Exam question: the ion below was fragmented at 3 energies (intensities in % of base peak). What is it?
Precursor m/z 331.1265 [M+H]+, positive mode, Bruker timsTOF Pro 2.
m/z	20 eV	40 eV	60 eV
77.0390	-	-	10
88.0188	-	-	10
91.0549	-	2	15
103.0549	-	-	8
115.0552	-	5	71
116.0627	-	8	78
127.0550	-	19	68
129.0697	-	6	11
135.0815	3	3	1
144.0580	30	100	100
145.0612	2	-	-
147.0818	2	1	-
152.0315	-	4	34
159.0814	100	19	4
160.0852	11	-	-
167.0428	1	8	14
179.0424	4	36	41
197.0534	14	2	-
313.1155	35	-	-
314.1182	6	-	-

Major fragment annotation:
313.1155 C18H15F2N2O+, 197.0534 C9H7F2N2O+, 179.0424 C9H5F2N2+, 167.0428 C8H5F2N2+, 152.0315 C8H4F2N+, 129.0697 C10H9+
Based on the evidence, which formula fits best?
C18H16F2N2O2
What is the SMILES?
COc1cccc(C2CC(O)CN2c2c(F)cc(C#N)cc2F)c1
